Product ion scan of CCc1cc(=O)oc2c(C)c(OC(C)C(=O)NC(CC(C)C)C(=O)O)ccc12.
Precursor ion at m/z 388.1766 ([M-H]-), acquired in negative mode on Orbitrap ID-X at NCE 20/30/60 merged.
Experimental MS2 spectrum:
**dominant (> 30 %)** 203.0700 [C12H11O3-]
**intermediate (5–30 %)** 188.0465 [C11H8O3-]
**minor (≤ 5 %)** 147.0440 [C9H7O2-] 159.0803 [C11H11O-] 160.0517 [C10H8O2-] 388.1744 [C21H26NO6-]
